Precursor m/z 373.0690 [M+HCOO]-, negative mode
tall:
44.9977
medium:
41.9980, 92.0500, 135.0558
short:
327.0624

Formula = C17H16N2OS2
Smiles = O=C(NCCc1ccc(-c2cccs2)s1)Nc1ccccc1
Name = 3-(2-{[2,2'-bithiophene]-5-yl}ethyl)-1-phenylurea
Instrument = Orbitrap ID-X
Collision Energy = NCE 20
